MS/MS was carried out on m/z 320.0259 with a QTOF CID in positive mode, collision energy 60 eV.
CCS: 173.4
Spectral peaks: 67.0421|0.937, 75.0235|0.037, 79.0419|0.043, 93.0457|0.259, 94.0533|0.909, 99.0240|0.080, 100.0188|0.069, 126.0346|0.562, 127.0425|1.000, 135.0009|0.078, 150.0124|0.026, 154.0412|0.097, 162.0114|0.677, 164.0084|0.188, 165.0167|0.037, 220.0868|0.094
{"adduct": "[M+H]+", "formula": "C14H10ClN3O2S", "smiles": "O=S(=O)(Nc1ccncc1)c1ccc(Cl)c2ncccc12", "name": "8-chloro-N-(pyridin-4-yl)quinoline-5-sulfonamide"}
